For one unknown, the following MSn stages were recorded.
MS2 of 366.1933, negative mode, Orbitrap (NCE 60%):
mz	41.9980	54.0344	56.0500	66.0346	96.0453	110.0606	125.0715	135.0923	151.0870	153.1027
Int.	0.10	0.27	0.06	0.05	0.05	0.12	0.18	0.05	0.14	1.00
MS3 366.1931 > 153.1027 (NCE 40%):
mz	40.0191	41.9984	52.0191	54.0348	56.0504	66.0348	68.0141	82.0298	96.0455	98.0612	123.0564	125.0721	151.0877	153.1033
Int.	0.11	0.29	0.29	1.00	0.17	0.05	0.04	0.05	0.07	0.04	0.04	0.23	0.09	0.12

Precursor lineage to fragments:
C20H24N5O2- -(C12H11N3O)-> C8H13N2O-
{"adduct": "[M-H]-", "formula": "C20H25N5O2", "smiles": "O=C(NC1CC1)C1CCCN1C(=O)NCc1cnn(Cc2ccccc2)c1"}
